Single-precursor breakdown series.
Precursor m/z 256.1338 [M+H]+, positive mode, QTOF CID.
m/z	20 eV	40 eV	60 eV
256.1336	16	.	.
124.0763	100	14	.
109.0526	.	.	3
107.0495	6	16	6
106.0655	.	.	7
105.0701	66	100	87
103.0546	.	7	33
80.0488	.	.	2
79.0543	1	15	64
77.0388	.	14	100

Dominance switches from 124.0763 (C7H10NO+) to 77.0388 (C6H5+) across the collision energy range.
Assigned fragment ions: 124.0763 C7H10NO+, 107.0495 C7H7O+, 105.0701 C8H9+, 103.0546 C8H7+, 79.0543 C6H7+, 77.0388 C6H5+
Assigned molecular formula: C16H17NO2
Annotation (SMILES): N(C(=O)Cc1ccc(C)cc1)c1ccc(C)cc1O
